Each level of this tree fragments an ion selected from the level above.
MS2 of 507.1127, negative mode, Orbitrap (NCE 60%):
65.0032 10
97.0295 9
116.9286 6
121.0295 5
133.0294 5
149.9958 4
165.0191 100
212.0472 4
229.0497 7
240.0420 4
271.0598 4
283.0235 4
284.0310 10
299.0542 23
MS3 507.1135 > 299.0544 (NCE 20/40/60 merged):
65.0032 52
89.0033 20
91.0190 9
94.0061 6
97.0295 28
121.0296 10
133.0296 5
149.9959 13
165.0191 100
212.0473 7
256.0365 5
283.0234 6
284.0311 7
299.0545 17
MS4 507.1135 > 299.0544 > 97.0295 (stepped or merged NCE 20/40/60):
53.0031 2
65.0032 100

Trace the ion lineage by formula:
C23H23O13- -(C7H12O7)-> C16H11O6- -(C11H6O4)-> C5H5O2-
{"adduct": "[M+HCOO]-", "formula": "C22H22O11", "class": "O-methylated isoflavonoids", "smiles": "COc1cc(O)c2c(=O)c(-c3ccc(O)cc3OC3OC(CO)C(O)C(O)C3O)coc2c1"}
